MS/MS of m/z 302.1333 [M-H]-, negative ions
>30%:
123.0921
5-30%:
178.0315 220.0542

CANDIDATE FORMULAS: C16H21N3OS (+0.1 ppm), C15H23ClFNO2 (+1.5 ppm), C13H22FN3O2S (-3.6 ppm), C10H24Cl2FN5 (+4.3 ppm); 12 CHNOPSFCl formulas within 5 ppm
FORMULA: C16H21N3OS
FRAGMENTS: 220.0542 C10H10N3OS-
SMILES: c12c(sc3nc(NC4CCCCC4)[nH]c(=O)c13)CCCC2
NAME: 2-(cyclohexylamino)-5,6,7,8-tetrahydro[1]benzothieno[2,3-d]pyrimidin-4(3H)-one
INSTRUMENT: Orbitrap ID-X
COLLISION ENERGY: NCE 60%
